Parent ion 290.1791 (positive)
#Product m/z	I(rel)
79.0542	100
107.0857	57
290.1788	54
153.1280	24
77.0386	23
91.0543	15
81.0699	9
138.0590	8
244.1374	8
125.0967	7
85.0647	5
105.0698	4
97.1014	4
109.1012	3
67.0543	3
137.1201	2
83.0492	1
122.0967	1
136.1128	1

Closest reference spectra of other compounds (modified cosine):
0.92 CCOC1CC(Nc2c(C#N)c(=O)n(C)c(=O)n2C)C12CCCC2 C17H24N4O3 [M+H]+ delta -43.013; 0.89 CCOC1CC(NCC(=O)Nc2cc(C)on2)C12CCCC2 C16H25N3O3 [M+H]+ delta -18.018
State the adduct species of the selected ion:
[M+H]+
Calc. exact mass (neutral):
289.1712
Formulas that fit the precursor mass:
C14H25ClFN3 (-1.0 ppm), C12H21F2N5O (+1.4 ppm), C14H27NO3S (+2.3 ppm), C15H20FN5 (+5.4 ppm), C14H24FNO4 (+10.0 ppm); 7 CHNOPSFCl formulas within 10 ppm
Neutral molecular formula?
C14H27NO3S
Parent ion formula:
C14H28NO3S+
Fragment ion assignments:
244.1374 C12H22NO2S+; 153.1280 C10H17O+; 138.0590 C4H12NO2S+; 107.0857 C8H11+; 91.0543 C7H7+; 81.0699 C6H9+; 79.0542 C6H7+; 77.0386 C6H5+
Molecule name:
3-ethoxy-N-(2-methanesulfonylethyl)-N-methylspiro[3.4]octan-1-amine
Structure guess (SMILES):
C1C(OCC)C2(CCCC2)C1N(C)CCS(C)(=O)=O
Instrument:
Bruker timsTOF Pro 2
Collision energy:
stepped 20/40/60 eV
CCS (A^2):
165.0
